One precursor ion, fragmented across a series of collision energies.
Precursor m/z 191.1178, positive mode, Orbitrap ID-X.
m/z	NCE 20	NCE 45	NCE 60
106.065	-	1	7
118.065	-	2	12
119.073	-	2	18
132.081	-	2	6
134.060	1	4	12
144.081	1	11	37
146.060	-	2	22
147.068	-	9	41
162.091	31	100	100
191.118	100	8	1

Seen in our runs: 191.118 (C11H15N2O+) tops the low-energy scan, 162.091 (C10H12NO+) tops the high-energy scan.
ADDUCT: [M+H]+
FORMULA: C11H14N2O
SMILES: c1cnc2c(c1)COC21CCNCC1
